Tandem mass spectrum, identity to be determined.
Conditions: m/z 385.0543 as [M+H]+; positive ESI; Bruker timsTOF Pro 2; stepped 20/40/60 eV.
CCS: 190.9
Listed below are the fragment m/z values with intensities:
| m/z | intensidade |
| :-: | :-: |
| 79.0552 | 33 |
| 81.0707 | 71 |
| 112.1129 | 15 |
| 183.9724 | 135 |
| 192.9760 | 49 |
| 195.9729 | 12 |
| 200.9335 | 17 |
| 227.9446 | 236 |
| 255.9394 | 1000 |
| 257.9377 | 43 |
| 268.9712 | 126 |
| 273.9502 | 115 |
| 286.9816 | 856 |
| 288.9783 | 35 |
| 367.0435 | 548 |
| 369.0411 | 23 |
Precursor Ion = C17H19Cl2N2O2S+
Formula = C17H18Cl2N2O2S
Smiles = CN(CC1(O)CCCC1)C(=O)c1csc(-c2ccc(Cl)c(Cl)c2)n1
